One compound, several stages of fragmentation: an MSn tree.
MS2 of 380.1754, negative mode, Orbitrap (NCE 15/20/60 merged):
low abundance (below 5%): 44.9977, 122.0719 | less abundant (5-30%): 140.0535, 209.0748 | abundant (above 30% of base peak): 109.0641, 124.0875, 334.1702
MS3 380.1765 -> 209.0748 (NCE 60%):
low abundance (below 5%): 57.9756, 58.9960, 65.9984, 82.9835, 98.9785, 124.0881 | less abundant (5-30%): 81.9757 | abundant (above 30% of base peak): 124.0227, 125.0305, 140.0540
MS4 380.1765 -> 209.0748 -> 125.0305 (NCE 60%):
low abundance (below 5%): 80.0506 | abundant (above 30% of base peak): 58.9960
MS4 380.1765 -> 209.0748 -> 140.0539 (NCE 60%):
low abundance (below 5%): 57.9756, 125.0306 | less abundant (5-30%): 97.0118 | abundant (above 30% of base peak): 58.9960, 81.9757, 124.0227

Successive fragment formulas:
C17H26N5O3S- -(C7H13N3O2)-> C10H13N2OS- -(C4H6NO)-> C6H7NS-
C17H26N5O3S- -(C7H13N3O2)-> C10H13N2OS- -(C3H3NO)-> C7H10NS-
ADDUCT	[M+HCOO]-
FORMULA	C16H25N5OS
SMILES	CCc1cc(NC(=O)NC(C)c2nc(C(C)(C)C)cs2)n(C)n1
NAME	1-[1-(4-tert-butyl-1,3-thiazol-2-yl)ethyl]-3-(3-ethyl-1-methyl-1H-pyrazol-5-yl)urea
